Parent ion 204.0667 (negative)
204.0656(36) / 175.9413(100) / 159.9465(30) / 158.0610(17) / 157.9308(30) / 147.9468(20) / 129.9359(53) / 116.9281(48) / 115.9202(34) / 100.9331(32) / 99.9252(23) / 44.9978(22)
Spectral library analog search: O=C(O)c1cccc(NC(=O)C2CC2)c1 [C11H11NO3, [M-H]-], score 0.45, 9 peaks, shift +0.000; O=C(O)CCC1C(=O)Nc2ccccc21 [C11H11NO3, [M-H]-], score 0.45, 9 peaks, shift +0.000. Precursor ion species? [M-H]-. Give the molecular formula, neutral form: C11H11NO3. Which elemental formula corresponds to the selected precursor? C11H10NO3-. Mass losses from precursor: CH2O2 (formic acid (or H2O + CO)) to 158.0610. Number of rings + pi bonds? 7. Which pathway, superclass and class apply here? Alkaloids; Tryptophan alkaloids; Simple indole alkaloids. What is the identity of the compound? indole-3-lactic acid. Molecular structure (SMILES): O=C(O)C(O)Cc1c[nH]c2ccccc12. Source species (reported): Solanum lycopersicum. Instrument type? Orbitrap ID-X. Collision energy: merged NCE 15/20/60.
